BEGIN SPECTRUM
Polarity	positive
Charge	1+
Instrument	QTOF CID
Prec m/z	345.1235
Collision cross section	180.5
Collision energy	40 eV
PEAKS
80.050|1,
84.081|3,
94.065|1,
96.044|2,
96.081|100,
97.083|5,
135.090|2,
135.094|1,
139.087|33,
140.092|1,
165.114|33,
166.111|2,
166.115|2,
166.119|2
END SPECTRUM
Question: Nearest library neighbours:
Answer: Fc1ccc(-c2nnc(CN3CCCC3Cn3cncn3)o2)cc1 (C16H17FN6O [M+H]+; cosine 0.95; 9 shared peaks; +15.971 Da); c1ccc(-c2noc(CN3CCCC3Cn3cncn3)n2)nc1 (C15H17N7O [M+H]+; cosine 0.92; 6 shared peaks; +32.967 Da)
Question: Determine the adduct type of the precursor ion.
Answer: [M+H]+
Question: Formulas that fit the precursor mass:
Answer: C12H18FN6O3P (+0.1 ppm), C16H17ClN6O (+2.9 ppm), C13H27Cl2N2O2P (-7.3 ppm), C13H17FN4O6 (+8.8 ppm), C10H16N8O6 (-8.9 ppm); 82 CHNOPSFCl formulas within 10 ppm
Question: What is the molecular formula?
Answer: C16H17ClN6O
Question: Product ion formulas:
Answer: 165.114 C8H13N4+; 96.081 C6H10N+
Question: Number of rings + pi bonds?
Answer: 11
Question: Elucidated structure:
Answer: Clc1ccccc1-c1nnc(CN2CCCC2Cn2cncn2)o1
